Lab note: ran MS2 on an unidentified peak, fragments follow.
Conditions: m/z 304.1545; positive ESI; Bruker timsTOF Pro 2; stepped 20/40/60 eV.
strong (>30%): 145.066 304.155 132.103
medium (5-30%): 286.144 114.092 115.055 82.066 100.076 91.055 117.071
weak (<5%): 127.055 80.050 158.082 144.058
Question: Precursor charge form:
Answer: [M+H]+
Question: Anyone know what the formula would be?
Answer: C17H21NO4
Question: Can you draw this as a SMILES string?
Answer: COC1CC(CO)N(C(=O)Cc2c(C)oc3ccccc23)C1
